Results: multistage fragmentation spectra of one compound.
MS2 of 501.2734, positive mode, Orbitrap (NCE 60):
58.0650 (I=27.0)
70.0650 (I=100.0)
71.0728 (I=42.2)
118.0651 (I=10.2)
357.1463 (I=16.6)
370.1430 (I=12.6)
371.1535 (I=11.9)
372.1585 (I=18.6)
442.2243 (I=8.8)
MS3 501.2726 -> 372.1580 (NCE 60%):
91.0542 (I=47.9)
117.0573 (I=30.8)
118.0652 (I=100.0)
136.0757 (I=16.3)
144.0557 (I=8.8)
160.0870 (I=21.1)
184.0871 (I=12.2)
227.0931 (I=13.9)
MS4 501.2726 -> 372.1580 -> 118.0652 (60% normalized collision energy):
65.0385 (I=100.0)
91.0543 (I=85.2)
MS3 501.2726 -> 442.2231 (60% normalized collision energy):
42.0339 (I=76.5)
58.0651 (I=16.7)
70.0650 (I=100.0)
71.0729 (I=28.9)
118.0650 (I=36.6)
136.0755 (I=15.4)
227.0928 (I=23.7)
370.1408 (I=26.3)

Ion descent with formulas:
C27H33N8O2+ -(C7H15NO)-> C20H18N7O+ -(C12H10N6O)-> C8H8N+
Which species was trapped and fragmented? [M+H]+. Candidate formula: C27H32N8O2. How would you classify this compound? Diazinanes / Piperazines. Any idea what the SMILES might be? C=CCn1c(=O)c2cnc(Nc3ccc(N4CCN(C)CC4)cc3)nc2n1-c1cccc(C(C)(C)O)n1.
